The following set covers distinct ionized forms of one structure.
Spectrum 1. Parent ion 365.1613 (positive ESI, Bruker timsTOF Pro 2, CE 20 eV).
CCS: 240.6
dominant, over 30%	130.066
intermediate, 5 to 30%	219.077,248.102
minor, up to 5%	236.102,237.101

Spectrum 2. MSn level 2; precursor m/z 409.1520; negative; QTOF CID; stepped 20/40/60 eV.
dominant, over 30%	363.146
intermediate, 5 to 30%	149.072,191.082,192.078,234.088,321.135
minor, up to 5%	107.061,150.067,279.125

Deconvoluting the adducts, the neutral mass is 364.1540 from 365.1613 as [M+H]+, 364.1538 from 409.1520 as [M+HCOO]-.
{"formula": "C20H20N4O3", "fragments": "from the [M+HCOO]- precursor, 363.146 C20H19N4O3-, 321.135 C18H17N4O2-, 234.088 C11H12N3O3-, 192.078 C9H10N3O2-, 191.082 C10H11N2O2-", "smiles": "CC(=O)Nc1cc(NC(C)=O)cc(C(=O)NCc2cc3ccccc3[nH]2)c1"}
